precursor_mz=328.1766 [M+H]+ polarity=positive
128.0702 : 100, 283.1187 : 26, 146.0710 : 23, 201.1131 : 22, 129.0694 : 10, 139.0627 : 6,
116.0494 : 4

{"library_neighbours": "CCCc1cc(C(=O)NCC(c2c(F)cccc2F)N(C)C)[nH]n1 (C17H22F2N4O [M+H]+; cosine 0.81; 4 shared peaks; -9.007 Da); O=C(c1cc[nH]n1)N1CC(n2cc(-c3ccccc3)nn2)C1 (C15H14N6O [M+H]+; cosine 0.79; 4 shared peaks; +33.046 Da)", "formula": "C17H21N5O2", "precursor_ion": "C17H22N5O2+", "smiles": "CCNC(=O)CCC(=O)N1CC(n2cc(-c3ccccc3)nn2)C1", "instrument": "Orbitrap ID-X", "collision_energy": "NCE 20"}
